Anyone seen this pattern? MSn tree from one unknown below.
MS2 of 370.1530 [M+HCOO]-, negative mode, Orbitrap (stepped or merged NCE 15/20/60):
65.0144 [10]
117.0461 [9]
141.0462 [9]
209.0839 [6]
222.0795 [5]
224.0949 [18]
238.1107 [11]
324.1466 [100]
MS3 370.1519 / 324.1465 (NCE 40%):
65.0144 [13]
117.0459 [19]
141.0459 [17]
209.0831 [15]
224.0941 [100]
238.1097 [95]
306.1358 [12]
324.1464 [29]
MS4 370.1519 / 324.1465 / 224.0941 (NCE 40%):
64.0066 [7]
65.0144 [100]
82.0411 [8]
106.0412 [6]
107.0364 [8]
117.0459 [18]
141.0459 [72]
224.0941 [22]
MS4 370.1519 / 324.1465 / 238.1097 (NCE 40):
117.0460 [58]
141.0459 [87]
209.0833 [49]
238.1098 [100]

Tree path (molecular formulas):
C18H20N5O4-, minus CH2O2 gives C17H18N5O2-, minus C5H8O2 gives C12H10N5-
C18H20N5O4-, minus CH2O2 gives C17H18N5O2-, minus C4H6O2 gives C13H12N5-
1. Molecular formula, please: C17H19N5O2
2. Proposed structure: C1COCC1(O)CNc1nc(C)nc2c1cnn2-c1ccccc1
